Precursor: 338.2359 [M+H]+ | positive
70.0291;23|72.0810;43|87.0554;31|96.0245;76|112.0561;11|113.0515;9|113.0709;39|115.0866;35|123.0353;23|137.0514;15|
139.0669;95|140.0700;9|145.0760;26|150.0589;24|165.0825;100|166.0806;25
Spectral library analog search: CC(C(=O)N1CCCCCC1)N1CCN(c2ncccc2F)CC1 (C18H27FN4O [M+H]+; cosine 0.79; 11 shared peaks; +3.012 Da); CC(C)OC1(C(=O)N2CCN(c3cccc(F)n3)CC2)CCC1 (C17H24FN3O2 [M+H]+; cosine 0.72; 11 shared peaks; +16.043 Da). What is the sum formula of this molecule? C17H28FN5O. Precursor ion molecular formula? C17H29FN5O+. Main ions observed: 165.0825 C9H10FN2+, 145.0760 C9H9N2+, 139.0669 C7H8FN2+, 115.0866 C5H11N2O+, 113.0709 C5H9N2O+, 96.0245 C5H3FN+, 87.0554 C3H7N2O+, 72.0810 C4H10N+. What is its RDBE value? 6. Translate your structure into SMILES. c1(F)cccnc1N1CCN(C(=O)NCCN(CC)C(C)C)CC1. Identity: N-{2-[ethyl(propan-2-yl)amino]ethyl}-4-(3-fluoropyridin-2-yl)piperazine-1-carboxamide. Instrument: Bruker timsTOF Pro 2. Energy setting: 60 eV. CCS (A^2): 184.7.
